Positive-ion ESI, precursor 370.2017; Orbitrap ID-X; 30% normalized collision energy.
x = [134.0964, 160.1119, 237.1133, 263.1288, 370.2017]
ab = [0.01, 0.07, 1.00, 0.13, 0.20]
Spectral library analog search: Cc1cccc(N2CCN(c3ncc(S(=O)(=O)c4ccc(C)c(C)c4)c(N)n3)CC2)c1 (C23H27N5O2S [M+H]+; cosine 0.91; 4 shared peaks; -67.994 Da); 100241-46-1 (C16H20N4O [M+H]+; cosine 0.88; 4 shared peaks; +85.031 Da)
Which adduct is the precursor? [M+H]+
So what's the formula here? C23H23N5
Which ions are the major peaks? 263.1288 C16H15N4+; 237.1133 C14H13N4+; 160.1119 C11H14N+
Connectivity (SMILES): Cc1ccccc1N1CCN(c2nccn3nc(-c4ccccc4)cc23)CC1
State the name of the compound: 1-(2-METHYLPHENYL)-4-{2-PHENYLPYRAZOLO[1,5-A]PYRAZIN-4-YL}PIPERAZINE
